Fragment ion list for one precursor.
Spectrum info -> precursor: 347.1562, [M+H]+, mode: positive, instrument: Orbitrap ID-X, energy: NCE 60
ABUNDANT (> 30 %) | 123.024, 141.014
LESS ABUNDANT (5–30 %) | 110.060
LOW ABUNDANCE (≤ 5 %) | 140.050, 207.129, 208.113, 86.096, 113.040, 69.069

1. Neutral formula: C19H20F2N2O2
2. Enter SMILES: CC(C)(CNC(=O)c1ccccc1F)CNC(=O)c1ccccc1F
3. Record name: 2-fluoro-N-{3-[(2-fluorobenzoyl)amino]-2,2-dimethylpropyl}benzamide
